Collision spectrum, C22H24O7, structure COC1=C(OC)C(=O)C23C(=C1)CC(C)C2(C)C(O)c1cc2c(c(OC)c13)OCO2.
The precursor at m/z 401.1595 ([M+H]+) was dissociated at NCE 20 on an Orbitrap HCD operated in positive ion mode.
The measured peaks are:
LOW, up to 5%: [165.0542 [C9H9O3+]]
MID, 5 to 30%: [313.1071 [C18H17O5+]; 355.1538 [C21H23O5+]; 383.1489 [C22H23O6+]]
HIGH, over 30%: [341.1017 [C19H17O6+]]
